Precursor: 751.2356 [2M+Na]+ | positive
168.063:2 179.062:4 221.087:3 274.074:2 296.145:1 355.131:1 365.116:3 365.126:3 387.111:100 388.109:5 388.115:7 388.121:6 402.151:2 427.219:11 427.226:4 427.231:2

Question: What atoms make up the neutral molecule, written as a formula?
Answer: C21H17FN2O3
Question: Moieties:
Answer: carboxylic acid; amide; benzene ring; pyridine; aryl fluoride
Question: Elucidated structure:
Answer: Cc1cc(C(=O)NC2(C(=O)O)Cc3ccccc3C2)c2ccc(F)cc2n1
Question: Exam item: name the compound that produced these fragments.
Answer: 2-(7-fluoro-2-methylquinoline-4-amido)-2,3-dihydro-1H-indene-2-carboxylic acid
Question: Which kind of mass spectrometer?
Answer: Bruker timsTOF Pro 2
Question: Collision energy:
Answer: 20/40/60 eV combined
Question: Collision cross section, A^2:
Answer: 267.9
